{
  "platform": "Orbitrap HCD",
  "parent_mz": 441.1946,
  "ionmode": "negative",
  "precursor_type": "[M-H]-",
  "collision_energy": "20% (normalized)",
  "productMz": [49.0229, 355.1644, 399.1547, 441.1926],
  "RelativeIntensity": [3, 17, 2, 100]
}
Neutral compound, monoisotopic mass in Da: 442.2016. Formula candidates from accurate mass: C23H27FN4O4 (+0.5 ppm), C24H28F2N4S (+3.6 ppm), C15H32Cl2F4N6 (+3.9 ppm); 78 CHNOPSFCl formulas within 5 ppm. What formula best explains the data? C23H27FN4O4. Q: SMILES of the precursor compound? Cc1[nH]c(C=C2C(=O)Nc3ccc(F)cc32)c(C)c1C(=O)NCC(O)CN1CCOCC1.
